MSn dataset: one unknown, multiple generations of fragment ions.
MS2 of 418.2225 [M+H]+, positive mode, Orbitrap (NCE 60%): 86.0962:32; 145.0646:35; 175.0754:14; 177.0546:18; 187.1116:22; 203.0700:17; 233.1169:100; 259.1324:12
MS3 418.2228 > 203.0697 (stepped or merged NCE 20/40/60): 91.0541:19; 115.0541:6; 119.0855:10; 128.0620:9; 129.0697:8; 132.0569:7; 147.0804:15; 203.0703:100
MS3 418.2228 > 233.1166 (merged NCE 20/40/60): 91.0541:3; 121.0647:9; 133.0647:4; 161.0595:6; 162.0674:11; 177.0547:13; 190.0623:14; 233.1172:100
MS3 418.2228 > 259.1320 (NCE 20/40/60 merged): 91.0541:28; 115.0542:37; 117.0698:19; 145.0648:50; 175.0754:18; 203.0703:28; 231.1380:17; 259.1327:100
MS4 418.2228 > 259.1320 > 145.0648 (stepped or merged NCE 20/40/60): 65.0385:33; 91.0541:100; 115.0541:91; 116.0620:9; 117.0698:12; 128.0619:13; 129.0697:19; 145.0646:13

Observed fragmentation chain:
C23H32NO6+ -(C11H21NO3)-> C12H11O3+
C23H32NO6+ -(C9H15NO3)-> C14H17O3+
C23H32NO6+ -(C7H13NO3)-> C16H19O3+ -(C6H10O2)-> C10H9O+
Q: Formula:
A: C23H31NO6
Q: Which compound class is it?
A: Organic acids and derivatives / Carboxylic acids and derivatives
Q: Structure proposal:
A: CCCCc1cc(=O)oc2c(C)c(OC(C)C(=O)NC(CC(C)C)C(=O)O)ccc12
Q: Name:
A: EiM07-16987
